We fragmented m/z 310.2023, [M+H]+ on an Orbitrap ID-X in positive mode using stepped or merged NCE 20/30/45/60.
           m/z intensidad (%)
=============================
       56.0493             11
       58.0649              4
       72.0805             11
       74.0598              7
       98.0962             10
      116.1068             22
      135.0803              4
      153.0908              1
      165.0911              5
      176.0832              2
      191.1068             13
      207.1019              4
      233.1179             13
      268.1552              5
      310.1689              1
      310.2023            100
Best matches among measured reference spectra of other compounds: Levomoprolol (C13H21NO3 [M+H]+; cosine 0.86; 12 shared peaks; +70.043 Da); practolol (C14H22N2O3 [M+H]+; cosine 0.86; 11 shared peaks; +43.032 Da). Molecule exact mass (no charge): 309.1940. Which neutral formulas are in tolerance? C17H27NO4 (+3.3 ppm), C15H29F2NOS (+4.0 ppm), C15H24FN5O (-4.7 ppm); 7 CHNOPSFCl formulas within 5 ppm. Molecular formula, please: C17H27NO4. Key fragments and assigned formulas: 233.1179 C14H17O3+, 191.1068 C12H15O2+, 165.0911 C10H13O2+, 116.1068 C6H14NO+, 98.0962 C6H12N+, 74.0598 C3H8NO+, 72.0805 C4H10N+, 56.0493 C3H6N+. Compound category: Benzenoids / Phenol esters. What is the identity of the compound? Metipranolol. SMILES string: CC(=O)Oc1c(C)cc(OCC(O)CNC(C)C)c(C)c1C.
